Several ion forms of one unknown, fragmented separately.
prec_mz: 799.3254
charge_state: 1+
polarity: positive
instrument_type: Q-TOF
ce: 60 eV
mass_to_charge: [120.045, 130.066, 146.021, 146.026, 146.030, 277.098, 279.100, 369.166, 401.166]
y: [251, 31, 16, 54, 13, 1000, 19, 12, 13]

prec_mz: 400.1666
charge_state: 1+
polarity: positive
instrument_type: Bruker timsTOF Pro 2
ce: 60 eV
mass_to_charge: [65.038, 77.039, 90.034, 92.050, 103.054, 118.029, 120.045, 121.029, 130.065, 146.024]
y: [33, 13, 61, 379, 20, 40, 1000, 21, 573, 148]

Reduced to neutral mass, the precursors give 399.1591 from 799.3254 as [2M+H]+; 399.1593 from 400.1666 as [M+H]+.
Formula: C24H21N3O3
Fragments: from the [M+H]+ precursor, 146.024 C8H4NO2+; 130.065 C9H8N+; 120.045 C7H6NO+; 92.050 C6H6N+; 90.034 C6H4N+
Smiles: COc1ccccc1NC(=O)c1ccc(NC(=O)Cc2c[nH]c3ccccc23)cc1
